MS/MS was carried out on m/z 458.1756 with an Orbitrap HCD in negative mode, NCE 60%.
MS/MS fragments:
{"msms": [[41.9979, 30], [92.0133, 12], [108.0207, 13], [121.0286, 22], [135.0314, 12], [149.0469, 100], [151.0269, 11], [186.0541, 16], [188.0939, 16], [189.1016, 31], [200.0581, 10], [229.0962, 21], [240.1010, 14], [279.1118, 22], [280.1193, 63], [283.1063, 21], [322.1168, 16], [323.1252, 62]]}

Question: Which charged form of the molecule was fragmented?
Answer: [M-H]-
Question: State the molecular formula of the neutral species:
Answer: C23H29N3O5S
Question: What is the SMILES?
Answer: CC(C)CCOc1ccc(S(=O)(=O)Nc2ccc(C(=O)N3CCCC3)cc2)cc1C(N)=O
